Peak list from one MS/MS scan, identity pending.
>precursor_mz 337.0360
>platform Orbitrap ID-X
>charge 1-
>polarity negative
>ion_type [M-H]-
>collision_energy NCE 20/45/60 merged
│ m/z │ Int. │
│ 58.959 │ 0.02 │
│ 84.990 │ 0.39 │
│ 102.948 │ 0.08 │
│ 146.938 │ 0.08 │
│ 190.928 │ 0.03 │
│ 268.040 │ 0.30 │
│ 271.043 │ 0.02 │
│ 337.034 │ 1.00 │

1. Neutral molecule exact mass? 338.0434
2. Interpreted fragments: 84.990 CF3O-
3. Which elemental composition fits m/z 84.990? CF3O-
4. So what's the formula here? C16H10ClF3N2O
5. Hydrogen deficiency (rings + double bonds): 11
6. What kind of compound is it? Aminoquinolines and derivatives
7. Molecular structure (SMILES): FC(F)(F)Oc1ccc(Nc2ccc3cccc(Cl)c3n2)cc1
